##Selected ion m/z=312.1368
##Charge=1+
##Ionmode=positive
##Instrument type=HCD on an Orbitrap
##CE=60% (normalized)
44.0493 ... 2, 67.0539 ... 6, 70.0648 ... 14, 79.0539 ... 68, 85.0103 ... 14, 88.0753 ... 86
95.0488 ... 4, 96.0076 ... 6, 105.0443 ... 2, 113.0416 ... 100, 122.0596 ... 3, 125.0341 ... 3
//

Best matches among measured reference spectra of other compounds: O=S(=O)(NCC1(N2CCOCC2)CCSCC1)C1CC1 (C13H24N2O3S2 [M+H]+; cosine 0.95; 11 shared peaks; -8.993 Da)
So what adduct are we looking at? [M+H]+
Formulas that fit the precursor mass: C9H22ClN7OS (+0.1 ppm), C14H21N3O3S (-2.7 ppm), C14H24ClF2NS (+3.0 ppm), C12H15F2N7O (-3.5 ppm); 16 CHNOPSFCl formulas within 5 ppm
Candidate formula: C14H21N3O3S
Assigned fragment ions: 113.0416 C6H9S+, 88.0753 C4H10NO+, 85.0103 C4H5S+
Substructures: amide; tertiary amine; thioether; morpholine
Structural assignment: O=C(NCC1(N2CCOCC2)CCSCC1)c1ccno1
